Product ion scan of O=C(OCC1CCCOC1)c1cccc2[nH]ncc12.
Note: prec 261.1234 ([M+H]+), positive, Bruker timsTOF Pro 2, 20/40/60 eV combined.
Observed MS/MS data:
[261.124, 5%]; [163.051, 20%]; [145.041, 100%]; [119.061, 14%]; [117.045, 23%]; [92.050, 13%]; [90.034, 12%]; [81.070, 5%]
Collision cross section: 166.2
